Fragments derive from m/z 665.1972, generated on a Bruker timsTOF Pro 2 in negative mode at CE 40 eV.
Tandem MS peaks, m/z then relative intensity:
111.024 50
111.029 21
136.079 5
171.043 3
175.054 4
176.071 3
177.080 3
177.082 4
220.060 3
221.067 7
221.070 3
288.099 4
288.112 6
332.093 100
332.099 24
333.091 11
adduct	[2M-H]-
formula	C17H16FNO5
groups	carboxylic acid, amide, benzene ring, pyrrolidine, furan, aryl fluoride
smiles	O=C(O)C1CCCN1C(=O)c1ccc(COc2ccc(F)cc2)o1
